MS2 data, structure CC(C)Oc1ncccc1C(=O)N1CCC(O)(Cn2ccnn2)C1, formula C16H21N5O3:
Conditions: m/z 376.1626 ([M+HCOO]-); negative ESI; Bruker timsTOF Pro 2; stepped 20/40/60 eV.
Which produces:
110.025   16 C5H4NO2-
133.041   17 C7H5N2O-
159.055   28 C9H7N2O-
187.051   53 C10H7N2O2-
205.062   27 C10H9N2O3-
247.108   100 C13H15N2O3-
330.156   27 C16H20N5O3-
376.164   56
CCS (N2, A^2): 187.7
